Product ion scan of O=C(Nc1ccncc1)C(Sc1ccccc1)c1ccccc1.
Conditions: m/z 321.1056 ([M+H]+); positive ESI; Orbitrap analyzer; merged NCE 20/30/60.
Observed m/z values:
strong (>30%): 94.0523 [C5H6N2+] 95.0601 [C5H7N2+] 212.0945 [C13H12N2O+] 321.1054 [C19H17N2OS+]
medium (5-30%): 118.0411 [C8H6O+] 183.0918 [C12H11N2+]
weak (<5%): 67.0413 90.0460 [C7H6+] 96.0442
